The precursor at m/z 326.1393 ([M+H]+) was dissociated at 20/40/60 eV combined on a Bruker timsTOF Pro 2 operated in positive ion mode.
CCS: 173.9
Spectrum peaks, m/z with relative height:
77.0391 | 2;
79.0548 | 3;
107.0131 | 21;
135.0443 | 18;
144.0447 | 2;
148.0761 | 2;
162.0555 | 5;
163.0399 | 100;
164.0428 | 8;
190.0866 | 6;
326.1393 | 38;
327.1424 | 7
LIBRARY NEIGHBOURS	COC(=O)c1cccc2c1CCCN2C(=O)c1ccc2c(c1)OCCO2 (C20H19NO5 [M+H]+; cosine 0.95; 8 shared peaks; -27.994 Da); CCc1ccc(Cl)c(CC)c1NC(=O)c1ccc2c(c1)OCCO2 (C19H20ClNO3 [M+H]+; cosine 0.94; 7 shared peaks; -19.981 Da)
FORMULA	C19H19NO4
FRAGMENTS	163.0399 C9H7O3+; 135.0443 C8H7O2+; 107.0131 C6H3O2+
SMILES	C1CC(C)c2cccc(O)c2N1C(=O)c1ccc2c(c1)OCCO2
NAME	1-(2,3-dihydro-1,4-benzodioxine-6-carbonyl)-4-methyl-1,2,3,4-tetrahydroquinolin-8-ol
